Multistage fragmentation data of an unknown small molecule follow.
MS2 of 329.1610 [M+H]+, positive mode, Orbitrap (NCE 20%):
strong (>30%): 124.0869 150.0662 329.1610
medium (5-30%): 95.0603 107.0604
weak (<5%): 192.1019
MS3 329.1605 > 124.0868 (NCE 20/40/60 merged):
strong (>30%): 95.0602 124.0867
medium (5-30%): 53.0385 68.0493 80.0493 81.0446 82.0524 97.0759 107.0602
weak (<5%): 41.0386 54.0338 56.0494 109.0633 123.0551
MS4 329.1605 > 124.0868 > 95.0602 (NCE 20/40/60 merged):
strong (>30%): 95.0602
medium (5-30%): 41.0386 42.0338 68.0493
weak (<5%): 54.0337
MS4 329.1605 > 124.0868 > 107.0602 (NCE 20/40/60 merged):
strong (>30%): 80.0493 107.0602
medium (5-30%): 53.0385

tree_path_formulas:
C17H21N4O3+ -(C11H11NO3)-> C6H10N3+ -(CH3N)-> C5H7N2+
C17H21N4O3+ -(C11H11NO3)-> C6H10N3+ -(H3N)-> C6H7N2+
formula: C17H20N4O3
smiles: CCOC(=O)Cc1ccc(NC(=O)N2CCc3nc[nH]c3C2)cc1
name: ETHYL 2-[4-({1H,4H,5H,6H,7H-IMIDAZO[4,5-C]PYRIDINE-5-CARBONYL}AMINO)PHENYL]ACETATE
